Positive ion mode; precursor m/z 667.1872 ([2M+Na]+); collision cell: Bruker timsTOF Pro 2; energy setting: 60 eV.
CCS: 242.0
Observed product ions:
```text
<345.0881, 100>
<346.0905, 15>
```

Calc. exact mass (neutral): 322.0987. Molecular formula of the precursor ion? C30H36N4NaO8S2+. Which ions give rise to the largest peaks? 345.0881 C15H18N2NaO4S+. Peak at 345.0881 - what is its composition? C15H18N2NaO4S+. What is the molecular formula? C15H18N2O4S. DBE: 8. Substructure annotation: alcohol, methoxy, sulfonamide, benzene ring, pyridine, pyrrolidine. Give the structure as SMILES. COC1CC(CO)N(S(=O)(=O)c2cccc3cccnc23)C1. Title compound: [(2S,4S)-4-methoxy-1-(quinoline-8-sulfonyl)pyrrolidin-2-yl]methanol.
